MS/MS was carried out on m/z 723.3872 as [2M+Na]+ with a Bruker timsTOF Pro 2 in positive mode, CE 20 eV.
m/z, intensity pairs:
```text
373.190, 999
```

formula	C22H26N2O2
